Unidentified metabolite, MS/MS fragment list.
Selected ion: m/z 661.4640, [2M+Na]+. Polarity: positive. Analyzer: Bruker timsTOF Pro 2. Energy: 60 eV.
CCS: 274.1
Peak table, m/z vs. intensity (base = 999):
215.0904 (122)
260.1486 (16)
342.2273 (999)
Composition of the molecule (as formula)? C17H29N5O
What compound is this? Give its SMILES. CCC1CCCN(C(=O)Nc2ncn(C3CCCCC3)n2)CC1
